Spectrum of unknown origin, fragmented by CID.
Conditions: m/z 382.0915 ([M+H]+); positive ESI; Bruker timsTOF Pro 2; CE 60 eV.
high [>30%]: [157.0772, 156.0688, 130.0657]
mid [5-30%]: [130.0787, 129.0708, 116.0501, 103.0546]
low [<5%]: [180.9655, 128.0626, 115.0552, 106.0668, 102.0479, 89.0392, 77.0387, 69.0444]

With [M+H]+ as the ion type, we get M = 382.0915 - 1.0073 = 381.0842.
Elemental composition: C20H20BrN3, +0.4 ppm, RDBE 12.
The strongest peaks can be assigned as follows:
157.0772 C10H9N2+, loss of C10H12BrN
156.0688 C10H8N2+, loss of C10H13BrN
130.0787 C10H10+, loss of C10H11BrN3
129.0708 C10H9+, loss of C10H12BrN3
116.0501 C8H6N+, loss of C12H15BrN2
115.0552 C9H7+, loss of C11H14BrN3
103.0546 C8H7+, loss of C12H14BrN3
The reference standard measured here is {[1-(3-bromophenyl)cyclopropyl]methyl}[(1H-imidazol-2-yl)(phenyl)methyl]amine, C20H20BrN3, C1(CNC(c2ccccc2)c2ncc[nH]2)(c2cccc(Br)c2)CC1.
